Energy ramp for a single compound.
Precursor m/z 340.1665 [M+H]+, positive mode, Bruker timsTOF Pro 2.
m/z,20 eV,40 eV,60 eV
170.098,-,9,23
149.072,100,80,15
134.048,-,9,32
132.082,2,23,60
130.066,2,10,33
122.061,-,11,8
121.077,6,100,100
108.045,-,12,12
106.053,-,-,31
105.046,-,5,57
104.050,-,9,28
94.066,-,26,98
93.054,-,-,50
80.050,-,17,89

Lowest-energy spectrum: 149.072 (C8H9N2O+) on top. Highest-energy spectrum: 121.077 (C7H9N2+) on top.
1. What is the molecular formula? C19H21N3O3
2. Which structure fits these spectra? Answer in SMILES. C1CN(C(=O)C2CC2c2cnn(C)c2)c2ccccc2C1CC(=O)O
